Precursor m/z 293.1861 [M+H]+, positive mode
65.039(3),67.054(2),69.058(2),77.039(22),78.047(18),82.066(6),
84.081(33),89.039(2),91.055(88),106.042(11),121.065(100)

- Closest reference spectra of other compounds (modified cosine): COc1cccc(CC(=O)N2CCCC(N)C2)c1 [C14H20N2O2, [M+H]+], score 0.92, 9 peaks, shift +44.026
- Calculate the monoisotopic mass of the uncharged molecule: 292.1787
- What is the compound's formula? C16H24N2O3
- Peak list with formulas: 121.065 C8H9O+, 106.042 C7H6O+, 91.055 C7H7+, 84.081 C5H10N+, 82.066 C5H8N+, 78.047 C6H6+, 77.039 C6H5+, 65.039 C5H5+
- Annotation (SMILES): COc1cccc(CN(C)C(=O)COC2CCNCC2)c1
- MS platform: Bruker timsTOF Pro 2
- Energy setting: 60 eV
- CCS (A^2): 172.6
